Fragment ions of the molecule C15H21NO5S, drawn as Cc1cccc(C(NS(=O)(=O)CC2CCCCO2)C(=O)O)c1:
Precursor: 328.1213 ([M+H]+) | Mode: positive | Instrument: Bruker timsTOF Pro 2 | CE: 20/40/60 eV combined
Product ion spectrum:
strong (>30%): 77.039 [C6H5+] 91.055 [C7H7+] 93.070 [C7H9+] 121.066 [C8H9O+] 149.061 [C9H9O2+]
medium (5-30%): 81.071 [C6H9+] 120.081 [C8H10N+] 282.116 [C14H20NO3S+]
weak (<5%): 79.054 [C6H7+] 97.065 [C6H9O+] 103.054 [C8H7+] 105.071 [C8H9+] 110.015 131.049 [C9H7O+]
CCS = 182.8
